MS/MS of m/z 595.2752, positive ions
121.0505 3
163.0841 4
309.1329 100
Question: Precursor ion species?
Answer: [2M+Na]+
Question: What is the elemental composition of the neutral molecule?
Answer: C15H18N4O2
Question: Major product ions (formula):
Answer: 309.1329 C15H18N4NaO2+; 163.0841 C7H12N2NaO+; 121.0505 C5H5N4+
Question: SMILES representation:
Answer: n1c(N(C)CC(=O)N2CCCC2)noc1-c1ccccc1
Question: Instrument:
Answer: Bruker timsTOF Pro 2
Question: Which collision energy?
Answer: 20/40/60 eV combined
Question: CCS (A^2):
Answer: 236.7
